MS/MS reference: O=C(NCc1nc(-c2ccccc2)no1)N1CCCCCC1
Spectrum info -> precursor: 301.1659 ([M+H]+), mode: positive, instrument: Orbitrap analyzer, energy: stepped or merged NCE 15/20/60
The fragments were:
m/z 55.0541: 57
m/z 83.0852: 8
m/z 98.0961: 7
m/z 126.0909: 100
m/z 183.1126: 3
m/z 301.1660: 13
